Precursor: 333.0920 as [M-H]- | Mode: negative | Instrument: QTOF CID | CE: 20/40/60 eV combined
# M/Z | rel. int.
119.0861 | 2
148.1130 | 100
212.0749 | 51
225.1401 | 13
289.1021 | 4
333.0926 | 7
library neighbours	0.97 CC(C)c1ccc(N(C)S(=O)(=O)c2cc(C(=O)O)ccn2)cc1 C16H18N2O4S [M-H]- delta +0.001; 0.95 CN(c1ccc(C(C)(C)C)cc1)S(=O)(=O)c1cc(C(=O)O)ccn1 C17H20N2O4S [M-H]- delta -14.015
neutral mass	334.0987
formula	C16H18N2O4S
fragments	289.1021 C15H17N2O2S-; 212.0749 C10H14NO2S-; 148.1130 C10H14N-
neutral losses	CO2 (carbon dioxide) to 289.1021
groups	carboxylic acid; aniline nitrogen; sulfonamide; benzene ring; pyridine
smiles	c1(C(=O)O)ccnc(S(=O)(=O)N(C)c2cccc(C(C)C)c2)c1
